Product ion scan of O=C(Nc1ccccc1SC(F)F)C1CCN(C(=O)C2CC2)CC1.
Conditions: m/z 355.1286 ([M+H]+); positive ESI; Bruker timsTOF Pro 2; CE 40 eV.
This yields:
69.0338 (10, C4H5O+), 82.0650 (2, C5H8N+), 84.0810 (31, C5H10N+), 94.0654 (5, C6H8N+), 110.0598 (3, C6H8NO+), 112.0760 (100, C6H10NO+), 136.0221 (6), 152.1071 (6, C9H14NO+), 202.0690 (3, C12H12NS+), 219.0948 (9, C12H15N2S+)
